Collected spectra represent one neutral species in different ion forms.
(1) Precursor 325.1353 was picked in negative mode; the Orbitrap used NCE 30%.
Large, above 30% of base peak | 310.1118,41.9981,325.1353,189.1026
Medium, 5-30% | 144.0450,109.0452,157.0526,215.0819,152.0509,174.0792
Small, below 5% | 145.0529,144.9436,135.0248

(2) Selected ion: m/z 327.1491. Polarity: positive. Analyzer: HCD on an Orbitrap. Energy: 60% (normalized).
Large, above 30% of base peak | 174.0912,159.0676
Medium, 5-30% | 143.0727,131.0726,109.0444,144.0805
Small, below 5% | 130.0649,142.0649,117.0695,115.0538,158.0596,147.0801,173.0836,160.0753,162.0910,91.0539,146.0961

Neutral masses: 326.1426 from 325.1353 as [M-H]-, 326.1418 from 327.1491 as [M+H]+.
Formula	C19H19FN2O2
Fragments	from the [M-H]- precursor, 310.1118 C18H15FN2O2-; 189.1026 C11H13N2O-; 144.0450 C9H6NO-; 109.0452 C7H6F-; 41.9981 CNO-
Smiles	COc1ccc2[nH]cc(CCNC(=O)Cc3ccc(F)cc3)c2c1
